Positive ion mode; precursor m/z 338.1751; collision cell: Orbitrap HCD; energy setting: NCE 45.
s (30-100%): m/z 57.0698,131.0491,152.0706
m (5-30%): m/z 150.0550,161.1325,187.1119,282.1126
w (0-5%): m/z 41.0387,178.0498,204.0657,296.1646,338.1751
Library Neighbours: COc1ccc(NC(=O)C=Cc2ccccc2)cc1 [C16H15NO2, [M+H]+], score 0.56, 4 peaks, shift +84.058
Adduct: [M+H]+
Neutral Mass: 337.1678
Formula: C21H23NO3
Fragments: 187.1119 C13H15O+; 152.0706 C8H10NO2+; 150.0550 C8H8NO2+; 131.0491 C9H7O+; 57.0698 C4H9+
Groups: amide; benzene ring
Smiles: CC(C)(C)c1ccc(C=CC(=O)Nc2ccc3c(c2)OCCO3)cc1
